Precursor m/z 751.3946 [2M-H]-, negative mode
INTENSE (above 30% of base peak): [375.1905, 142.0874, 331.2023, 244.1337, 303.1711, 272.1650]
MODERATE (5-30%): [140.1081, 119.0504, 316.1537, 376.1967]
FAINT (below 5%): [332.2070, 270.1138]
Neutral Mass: 376.1998
Formula: C20H28N2O5
Precursor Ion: C40H55N4O10-
Smiles: C1CCN(C(=O)CC(NC(C)=O)c2ccccc2OCC)C(C)C1C(=O)O
Instrument: Bruker timsTOF Pro 2
Collision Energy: 60 eV
Ccs: 276.1
